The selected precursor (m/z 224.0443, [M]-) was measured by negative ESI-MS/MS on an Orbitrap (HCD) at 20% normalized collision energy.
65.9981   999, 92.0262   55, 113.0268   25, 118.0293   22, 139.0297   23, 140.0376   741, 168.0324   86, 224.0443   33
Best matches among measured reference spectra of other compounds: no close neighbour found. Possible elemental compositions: C9H8N2O5 (+1.9 ppm), C7H10F2N2O2S (+2.9 ppm), C10H4N6O (-4.0 ppm); 10 CHNOPSFCl formulas within 5 ppm. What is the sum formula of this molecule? C10H4N6O. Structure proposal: O=C1c2ccccc2-c2nn3nnnc3nc21.
